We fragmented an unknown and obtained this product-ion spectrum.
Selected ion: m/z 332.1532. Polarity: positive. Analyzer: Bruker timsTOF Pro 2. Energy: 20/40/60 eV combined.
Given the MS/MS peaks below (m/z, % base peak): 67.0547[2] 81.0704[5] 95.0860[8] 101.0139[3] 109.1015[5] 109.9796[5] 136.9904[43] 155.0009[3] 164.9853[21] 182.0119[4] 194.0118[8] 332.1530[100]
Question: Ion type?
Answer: [M+H]+
Question: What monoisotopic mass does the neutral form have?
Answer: 331.1451
Question: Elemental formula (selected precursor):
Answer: C18H23ClN3O+
Question: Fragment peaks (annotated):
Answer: 194.0118 C8H5ClN3O+; 164.9853 C7H2ClN2O+; 136.9904 C6H2ClN2+; 109.9796 C5HClN+; 95.0860 C7H11+
Question: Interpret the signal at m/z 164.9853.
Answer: C7H2ClN2O+
Question: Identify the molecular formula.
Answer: C18H22ClN3O
Question: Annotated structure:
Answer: N#Cc1cnc(C(=O)N2CCCC3(CCCCC3)CC2)c(Cl)c1
